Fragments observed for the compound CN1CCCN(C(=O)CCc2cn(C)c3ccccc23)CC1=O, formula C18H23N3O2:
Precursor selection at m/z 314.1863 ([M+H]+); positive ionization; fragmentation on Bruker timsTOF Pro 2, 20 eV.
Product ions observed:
strong (>30%): 129.103 144.081 314.186
medium (5-30%): 101.107 186.092
